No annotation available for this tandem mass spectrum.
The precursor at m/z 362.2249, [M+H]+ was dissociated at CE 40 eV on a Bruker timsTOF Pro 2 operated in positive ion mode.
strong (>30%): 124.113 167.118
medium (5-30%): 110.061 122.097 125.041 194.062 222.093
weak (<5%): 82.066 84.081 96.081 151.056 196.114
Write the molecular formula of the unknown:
C20H28FN3O2
SMILES:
O=C(NC1CCN(C2CC2)CC1)N1CCC(Oc2ccc(F)cc2)CC1
Name:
N-(1-cyclopropylpiperidin-4-yl)-4-(4-fluorophenoxy)piperidine-1-carboxamide
